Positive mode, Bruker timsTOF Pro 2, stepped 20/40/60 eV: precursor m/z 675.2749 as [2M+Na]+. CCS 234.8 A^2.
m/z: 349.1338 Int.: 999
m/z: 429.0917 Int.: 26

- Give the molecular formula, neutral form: C16H20F2N2O3
